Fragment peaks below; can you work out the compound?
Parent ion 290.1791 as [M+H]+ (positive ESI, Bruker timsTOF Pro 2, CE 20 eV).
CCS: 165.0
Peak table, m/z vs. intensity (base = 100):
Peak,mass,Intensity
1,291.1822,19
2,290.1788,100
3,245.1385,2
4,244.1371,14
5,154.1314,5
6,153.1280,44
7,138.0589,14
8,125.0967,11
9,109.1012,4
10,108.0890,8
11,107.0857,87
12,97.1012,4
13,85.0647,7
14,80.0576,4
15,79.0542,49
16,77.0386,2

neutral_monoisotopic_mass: 289.1712. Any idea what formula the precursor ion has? C14H28NO3S+. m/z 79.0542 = C6H7+. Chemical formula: C14H27NO3S. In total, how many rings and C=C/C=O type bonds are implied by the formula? 2. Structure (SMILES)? CCOC1CC(N(C)CCS(C)(=O)=O)C12CCCC2.
